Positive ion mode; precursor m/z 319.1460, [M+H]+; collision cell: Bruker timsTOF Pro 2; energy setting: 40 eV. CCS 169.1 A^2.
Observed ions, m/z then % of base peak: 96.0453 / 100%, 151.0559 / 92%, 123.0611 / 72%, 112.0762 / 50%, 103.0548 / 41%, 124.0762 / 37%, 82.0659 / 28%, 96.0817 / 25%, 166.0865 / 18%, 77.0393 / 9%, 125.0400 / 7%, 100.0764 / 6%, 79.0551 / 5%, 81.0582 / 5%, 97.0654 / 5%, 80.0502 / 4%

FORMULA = C17H19FN2O3
SMILES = CCc1noc(C)c1CNC(=O)C1COc2ccc(F)cc2C1
